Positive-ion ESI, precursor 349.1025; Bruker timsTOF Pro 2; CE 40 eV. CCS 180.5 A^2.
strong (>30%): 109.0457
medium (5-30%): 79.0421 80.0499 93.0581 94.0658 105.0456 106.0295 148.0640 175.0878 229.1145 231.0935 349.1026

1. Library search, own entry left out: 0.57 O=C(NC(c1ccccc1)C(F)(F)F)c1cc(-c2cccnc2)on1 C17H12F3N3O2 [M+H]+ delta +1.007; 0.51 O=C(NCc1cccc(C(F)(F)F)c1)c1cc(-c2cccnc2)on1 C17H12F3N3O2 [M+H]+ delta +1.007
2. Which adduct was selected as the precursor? [M+H]+
3. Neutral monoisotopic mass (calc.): 348.0944
4. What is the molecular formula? C17H17FN2O3S
5. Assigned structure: O=C(c1ccncc1)N(Cc1ccccc1F)C1CCS(=O)(=O)C1
6. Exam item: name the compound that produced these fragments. N-(1,1-dioxo-1lambda6-thiolan-3-yl)-N-[(2-fluorophenyl)methyl]pyridine-4-carboxamide
